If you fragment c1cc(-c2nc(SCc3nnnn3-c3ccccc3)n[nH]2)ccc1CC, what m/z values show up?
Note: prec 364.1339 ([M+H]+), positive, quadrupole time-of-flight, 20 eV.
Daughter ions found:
131.0611=7 132.0744=3 206.0750=4 218.0754=100 220.0723=6 307.1012=7 336.1277=3 364.1331=7
